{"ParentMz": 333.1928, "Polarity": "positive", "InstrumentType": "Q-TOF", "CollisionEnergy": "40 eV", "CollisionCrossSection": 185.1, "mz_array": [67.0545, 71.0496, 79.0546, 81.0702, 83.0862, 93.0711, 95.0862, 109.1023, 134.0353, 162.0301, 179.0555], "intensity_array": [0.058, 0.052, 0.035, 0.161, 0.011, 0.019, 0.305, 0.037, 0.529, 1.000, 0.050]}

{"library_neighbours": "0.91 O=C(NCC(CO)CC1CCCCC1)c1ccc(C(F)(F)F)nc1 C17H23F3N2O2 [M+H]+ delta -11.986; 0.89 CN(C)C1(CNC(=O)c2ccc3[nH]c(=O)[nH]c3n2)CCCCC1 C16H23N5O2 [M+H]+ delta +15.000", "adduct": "[M+H]+", "candidate_formulas": "C17H24N4O3 (+2.1 ppm), C15H26F2N4S (+2.7 ppm), C15H29N2O4P (-2.9 ppm), C14H25F5N2O (-9.6 ppm); 24 CHNOPSFCl formulas within 10 ppm", "formula": "C17H24N4O3", "rdbe": "8", "smiles": "c1cc2[nH]c(=O)[nH]c2nc1C(=O)NC1CCOC(C(CC)CC)C1"}
